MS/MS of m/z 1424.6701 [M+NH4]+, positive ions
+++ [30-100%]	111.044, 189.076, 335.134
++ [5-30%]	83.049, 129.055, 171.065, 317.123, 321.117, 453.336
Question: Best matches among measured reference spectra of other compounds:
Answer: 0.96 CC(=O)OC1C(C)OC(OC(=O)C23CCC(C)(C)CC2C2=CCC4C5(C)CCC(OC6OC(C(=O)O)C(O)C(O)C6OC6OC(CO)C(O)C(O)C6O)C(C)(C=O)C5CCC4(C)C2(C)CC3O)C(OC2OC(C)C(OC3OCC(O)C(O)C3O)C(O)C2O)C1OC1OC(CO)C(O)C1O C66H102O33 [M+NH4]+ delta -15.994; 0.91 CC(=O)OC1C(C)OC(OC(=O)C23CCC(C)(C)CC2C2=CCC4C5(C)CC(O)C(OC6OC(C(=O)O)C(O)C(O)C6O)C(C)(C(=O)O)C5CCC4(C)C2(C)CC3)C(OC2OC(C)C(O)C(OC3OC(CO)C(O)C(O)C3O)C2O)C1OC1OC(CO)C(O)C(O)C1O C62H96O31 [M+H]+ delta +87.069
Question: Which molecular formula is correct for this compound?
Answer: C66H102O32
Question: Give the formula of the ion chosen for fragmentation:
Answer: C66H106NO32+
Question: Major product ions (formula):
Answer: 189.076 C8H13O5+; 171.065 C8H11O4+; 129.055 C6H9O3+
Question: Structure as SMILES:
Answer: CC(=O)OC1C(C)OC(OC(=O)C23CCC(C)(C)CC2C2=CCC4C5(C)CCC(OC6OC(C(=O)O)C(O)C(O)C6OC6OC(CO)C(O)C(O)C6O)C(C)(C=O)C5CCC4(C)C2(C)CC3)C(OC2OC(C)C(OC3OCC(O)C(O)C3O)C(O)C2O)C1OC1OC(CO)C(O)C1O
Question: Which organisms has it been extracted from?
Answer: Gypsophila vaccaria
Question: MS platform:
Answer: Orbitrap ID-X
Question: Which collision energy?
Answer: 20% (normalized)
